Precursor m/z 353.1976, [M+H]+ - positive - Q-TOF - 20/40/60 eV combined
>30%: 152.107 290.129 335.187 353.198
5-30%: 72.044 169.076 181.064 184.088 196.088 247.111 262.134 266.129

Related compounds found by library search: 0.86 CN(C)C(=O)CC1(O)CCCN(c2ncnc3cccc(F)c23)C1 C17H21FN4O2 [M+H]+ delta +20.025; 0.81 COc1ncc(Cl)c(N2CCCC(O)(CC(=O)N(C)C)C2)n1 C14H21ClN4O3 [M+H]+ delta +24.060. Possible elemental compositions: C20H24N4O2 (+1.1 ppm), C12H29ClN8S (-6.0 ppm), C14H29ClN4O4 (+7.4 ppm), C18H23F3N4 (+8.1 ppm); 40 CHNOPSFCl formulas within 10 ppm. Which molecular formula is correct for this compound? C20H24N4O2. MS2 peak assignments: 335.187 C20H23N4O+; 290.129 C18H16N3O+; 266.129 C16H16N3O+; 196.088 C12H10N3+; 152.107 C9H14NO+. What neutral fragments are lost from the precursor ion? H2O (water) to 335.187. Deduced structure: Cc1ccc2ncc(C#N)c(N3CCCC(O)(CC(=O)N(C)C)C3)c2c1. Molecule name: 2-[1-(3-cyano-6-methylquinolin-4-yl)-3-hydroxypiperidin-3-yl]-N,N-dimethylacetamide.
